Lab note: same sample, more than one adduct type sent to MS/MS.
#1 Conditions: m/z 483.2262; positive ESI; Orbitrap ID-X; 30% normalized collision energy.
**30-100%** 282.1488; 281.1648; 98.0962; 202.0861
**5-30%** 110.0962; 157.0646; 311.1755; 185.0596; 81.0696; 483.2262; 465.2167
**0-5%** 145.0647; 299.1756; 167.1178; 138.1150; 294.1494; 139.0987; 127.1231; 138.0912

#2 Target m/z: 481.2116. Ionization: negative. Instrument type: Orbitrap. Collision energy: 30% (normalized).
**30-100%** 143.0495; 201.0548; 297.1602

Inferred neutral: 482.2189 from 483.2262 as [M+H]+, 482.2189 from 481.2116 as [M-H]-
What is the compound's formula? C30H30N2O4. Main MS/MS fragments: from the [M+H]+ precursor, 282.1488 C18H20NO2+; 281.1648 C18H21N2O+; 202.0861 C12H12NO2+; 110.0962 C7H12N+; 98.0962 C6H12N+. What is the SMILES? O=C(COc1ccc2ccccc2c1)NC1CCCCC1NC(=O)COc1ccc2ccccc2c1.
